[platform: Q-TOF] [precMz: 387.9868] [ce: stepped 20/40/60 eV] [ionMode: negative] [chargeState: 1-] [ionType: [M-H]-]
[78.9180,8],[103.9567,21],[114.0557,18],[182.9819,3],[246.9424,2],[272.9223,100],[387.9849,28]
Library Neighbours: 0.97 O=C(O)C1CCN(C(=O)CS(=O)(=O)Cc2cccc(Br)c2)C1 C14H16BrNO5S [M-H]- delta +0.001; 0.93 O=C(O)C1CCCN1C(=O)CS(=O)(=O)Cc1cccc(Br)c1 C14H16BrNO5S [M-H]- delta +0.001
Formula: C14H16BrNO5S
Fragments: 272.9223 C9H6BrO3S-; 114.0557 C5H8NO2-; 103.9567 C2O3S-; 78.9180 Br-
Name: 1-{2-[(4-bromophenyl)methanesulfonyl]acetyl}pyrrolidine-3-carboxylic acid
Smiles: O=C(O)C1CCN(C(=O)CS(=O)(=O)Cc2ccc(Br)cc2)C1
